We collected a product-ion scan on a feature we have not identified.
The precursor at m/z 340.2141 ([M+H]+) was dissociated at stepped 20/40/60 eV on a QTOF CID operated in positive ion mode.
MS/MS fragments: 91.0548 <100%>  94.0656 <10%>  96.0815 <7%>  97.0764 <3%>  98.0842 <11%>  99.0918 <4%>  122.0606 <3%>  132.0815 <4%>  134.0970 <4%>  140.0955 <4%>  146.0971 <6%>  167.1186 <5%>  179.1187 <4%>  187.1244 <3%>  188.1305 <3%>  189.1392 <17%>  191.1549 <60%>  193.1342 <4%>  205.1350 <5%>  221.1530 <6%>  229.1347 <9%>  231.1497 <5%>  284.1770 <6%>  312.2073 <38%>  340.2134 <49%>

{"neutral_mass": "339.2059", "fragments": "229.1347 C14H17N2O+; 191.1549 C12H19N2+; 189.1392 C12H17N2+; 146.0971 C10H12N+; 98.0842 C5H10N2+; 96.0815 C6H10N+; 94.0656 C6H8N+; 91.0548 C7H7+", "diagnostic_ions": "91.0548 = benzyl/tropylium", "formula": "C19H25N5O", "smiles": "O=C(Cn1cc(C2CC2)nn1)N1CCCN(Cc2ccccc2)CC1"}
